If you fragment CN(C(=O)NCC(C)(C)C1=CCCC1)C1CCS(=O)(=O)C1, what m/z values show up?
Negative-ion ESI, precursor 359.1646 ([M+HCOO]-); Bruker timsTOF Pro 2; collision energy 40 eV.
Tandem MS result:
Dominant [above 30% of base peak]:
195.1505 [C11H19N2O-]
Intermediate [5-30%]:
85.0398 [C3H5N2O-], 117.0001 [C4H5O2S-]
Minor [below 5%]:
100.0553, 148.0439 [C5H10NO2S-]
Ion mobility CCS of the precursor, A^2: 183.0
